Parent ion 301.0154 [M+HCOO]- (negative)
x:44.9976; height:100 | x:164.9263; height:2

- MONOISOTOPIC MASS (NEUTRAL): 256.0170
- Possible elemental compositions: C11H10Cl2N2O (+0.7 ppm), C12H7F3OS (+0.9 ppm), C10H4N6OS (+1.8 ppm), C9H8F4O2S (-3.6 ppm); 17 CHNOPSFCl formulas within 5 ppm
- Molecular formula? C11H10Cl2N2O
- SMILES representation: OC(Cn1ccnc1)c1ccc(Cl)cc1Cl
- Instrument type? Orbitrap ID-X
- Energy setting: NCE 20
